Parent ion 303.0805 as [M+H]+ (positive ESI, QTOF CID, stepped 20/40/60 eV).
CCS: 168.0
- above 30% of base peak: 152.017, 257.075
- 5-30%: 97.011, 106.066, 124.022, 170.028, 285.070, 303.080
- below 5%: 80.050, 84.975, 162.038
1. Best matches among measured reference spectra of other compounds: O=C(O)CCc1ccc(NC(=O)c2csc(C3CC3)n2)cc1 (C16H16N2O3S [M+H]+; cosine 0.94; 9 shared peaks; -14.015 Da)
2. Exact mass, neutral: 302.0725
3. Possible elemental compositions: C13H8F2N6O (+1.5 ppm), C15H14N2O3S (+2.4 ppm), C9H17Cl2FN4O2 (+6.5 ppm); 58 CHNOPSFCl formulas within 10 ppm
4. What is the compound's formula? C15H14N2O3S
5. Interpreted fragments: 285.070 C15H13N2O2S+; 257.075 C14H13N2OS+; 152.017 C7H6NOS+; 124.022 C6H6NS+; 106.066 C7H8N+
6. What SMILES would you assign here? O=C(O)Cc1cccc(NC(=O)c2csc(C3CC3)n2)c1
